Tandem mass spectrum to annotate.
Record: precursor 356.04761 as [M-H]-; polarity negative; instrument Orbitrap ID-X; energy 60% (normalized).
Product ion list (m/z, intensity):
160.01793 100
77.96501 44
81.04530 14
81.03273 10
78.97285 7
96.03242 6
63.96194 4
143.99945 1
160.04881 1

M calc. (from [M-H]-): 356.04761 + 1.0073 = 357.0549 Da
69 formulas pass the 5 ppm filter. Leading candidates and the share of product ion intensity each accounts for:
C13H16N3O5PS +0.2 ppm, 100%
C14H16ClN3O4S -0.3 ppm, 100%
C7H15F4N5O3S2 -1.0 ppm, 100%
C12H12FN5O5S +1.6 ppm, 100%
Candidates C14H16ClN3O4S and C13H16N3O5PS share identical fragment coverage; final call C14H16ClN3O4S (-0.3 ppm, RDBE 8).
Given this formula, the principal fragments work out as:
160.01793 C4H6N3O2S-, loss of C10H9ClO2
81.04530 C4H5N2-, loss of C10H10ClNO4S
78.97285 HNO2S-, loss of C14H14ClN2O2
77.96501 NO2S-, loss of C14H15ClN2O2
63.96194 O2S-, loss of C14H15ClN3O2
Bond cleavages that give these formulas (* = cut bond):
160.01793 *NS(=O)(=O)c1cn(C)cn1
81.04530 *c1cn(C)cn1
78.97285 *NS(*)(=O)=O
77.96501 *NS(*)(=O)=O
Correct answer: Cn1cnc(S(=O)(=O)NCC(Cc2ccccc2Cl)C(=O)O)c1 with formula C14H16ClN3O4S
